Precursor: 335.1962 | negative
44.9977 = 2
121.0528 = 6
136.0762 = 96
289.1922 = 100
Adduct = [M+HCOO]-
Formula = C17H26N2O2
Rdbe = 6
Smiles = CCc1ccc(O)c(NC(=O)CC(C)C2CCCNC2)c1
Instrument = Orbitrap ID-X
Collision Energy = stepped or merged NCE 15/20/60
